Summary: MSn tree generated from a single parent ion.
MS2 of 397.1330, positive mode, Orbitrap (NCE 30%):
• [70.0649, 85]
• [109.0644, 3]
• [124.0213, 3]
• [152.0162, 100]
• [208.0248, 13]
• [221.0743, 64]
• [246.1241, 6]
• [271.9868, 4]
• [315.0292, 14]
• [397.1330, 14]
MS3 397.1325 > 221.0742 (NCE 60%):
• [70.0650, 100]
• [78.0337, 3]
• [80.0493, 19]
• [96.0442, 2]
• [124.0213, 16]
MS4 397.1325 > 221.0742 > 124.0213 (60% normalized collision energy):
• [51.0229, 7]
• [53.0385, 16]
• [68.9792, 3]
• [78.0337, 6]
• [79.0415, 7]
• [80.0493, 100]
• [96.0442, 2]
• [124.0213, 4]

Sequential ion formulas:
C20H21N4O3S+ -(C9H8N2O2)-> C11H13N2OS+ -(C5H7NO)-> C6H6NS+
Adduct: [M+H]+
Formula: C20H20N4O3S
Smiles: COc1ccccc1-c1noc(C2CCCN2C(=O)CSc2ccncc2)n1
Name: 1-{2-[3-(2-METHOXYPHENYL)-1,2,4-OXADIAZOL-5-YL]PYRROLIDIN-1-YL}-2-(PYRIDIN-4-YLSULFANYL)ETHAN-1-ONE
